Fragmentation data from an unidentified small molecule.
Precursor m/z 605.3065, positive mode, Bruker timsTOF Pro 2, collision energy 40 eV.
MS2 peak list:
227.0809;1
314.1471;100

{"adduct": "[2M+Na]+", "neutral_mass": "291.1583", "fragments": "314.1471 C15H21N3NaO3+", "formula": "C15H21N3O3", "smiles": "c1cc(CN2CCCC(O)(CC(=O)N(C)C)C2)oc1C#N"}
